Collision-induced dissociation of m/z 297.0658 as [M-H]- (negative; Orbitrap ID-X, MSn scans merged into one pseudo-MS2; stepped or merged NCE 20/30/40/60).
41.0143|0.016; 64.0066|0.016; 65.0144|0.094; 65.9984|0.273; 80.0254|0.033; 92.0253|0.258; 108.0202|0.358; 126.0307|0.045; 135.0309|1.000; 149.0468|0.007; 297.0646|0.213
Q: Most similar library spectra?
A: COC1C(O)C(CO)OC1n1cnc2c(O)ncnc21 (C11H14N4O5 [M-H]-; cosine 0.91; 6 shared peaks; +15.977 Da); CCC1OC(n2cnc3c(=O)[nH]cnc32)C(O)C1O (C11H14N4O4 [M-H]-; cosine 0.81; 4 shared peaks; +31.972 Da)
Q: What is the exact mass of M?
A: 298.0736
Q: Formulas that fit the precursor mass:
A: C11H14N4O4S (-1.7 ppm), C16H14ClF3 (-1.8 ppm), C12H15FN4S2 (+2.9 ppm), C19H10N2O2 (-3.9 ppm); 26 CHNOPSFCl formulas within 5 ppm
Q: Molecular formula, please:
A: C11H14N4O4S
Q: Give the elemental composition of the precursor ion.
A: C11H13N4O4S-
Q: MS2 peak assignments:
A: 135.0309 C5H3N4O-
Q: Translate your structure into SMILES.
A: [nH]1cnc(=O)c2ncn(C3OC(CSC)C(O)C3O)c12
Q: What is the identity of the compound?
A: 5'-Methylthioinosine
